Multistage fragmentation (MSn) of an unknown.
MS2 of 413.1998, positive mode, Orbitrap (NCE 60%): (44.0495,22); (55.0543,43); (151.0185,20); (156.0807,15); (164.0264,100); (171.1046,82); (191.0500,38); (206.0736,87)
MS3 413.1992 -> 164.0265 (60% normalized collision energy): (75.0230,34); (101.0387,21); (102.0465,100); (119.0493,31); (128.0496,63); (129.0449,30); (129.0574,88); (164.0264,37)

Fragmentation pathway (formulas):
C24H30ClN2O2+ -(C15H23NO2)-> C9H7ClN+
Adduct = [M+H]+
Formula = C24H29ClN2O2
Class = Indoles and derivatives / Indoles
Smiles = CC(C)(Cc1c[nH]c2ccc(Cl)cc12)NCCOc1ccccc1OCC1CC1
